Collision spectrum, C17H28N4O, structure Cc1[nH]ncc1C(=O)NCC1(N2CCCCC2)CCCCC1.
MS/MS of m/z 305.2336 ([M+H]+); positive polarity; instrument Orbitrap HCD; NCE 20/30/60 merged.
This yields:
67.054 / 7
86.096 / 39
95.085 / 19
109.039 / 100
112.112 / 10
166.084 / 9
220.144 / 50
305.234 / 37
